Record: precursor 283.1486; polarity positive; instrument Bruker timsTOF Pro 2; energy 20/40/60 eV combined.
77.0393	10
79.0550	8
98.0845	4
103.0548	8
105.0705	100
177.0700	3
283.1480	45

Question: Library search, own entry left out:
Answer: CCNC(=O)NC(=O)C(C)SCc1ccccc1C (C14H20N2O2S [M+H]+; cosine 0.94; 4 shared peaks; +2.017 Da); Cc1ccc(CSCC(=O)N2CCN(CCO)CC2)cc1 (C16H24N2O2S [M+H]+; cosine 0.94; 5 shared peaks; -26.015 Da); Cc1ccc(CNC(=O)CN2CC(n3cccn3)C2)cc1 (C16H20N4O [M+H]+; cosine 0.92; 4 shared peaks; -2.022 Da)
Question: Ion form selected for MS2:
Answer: [M+H]+
Question: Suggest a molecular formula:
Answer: C14H22N2O2S
Question: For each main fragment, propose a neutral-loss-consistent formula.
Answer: 105.0705 C8H9+; 103.0548 C8H7+; 98.0845 C5H10N2+; 79.0550 C6H7+; 77.0393 C6H5+
Question: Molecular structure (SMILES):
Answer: Cc1ccccc1CN1CCCN(S(C)(=O)=O)CC1
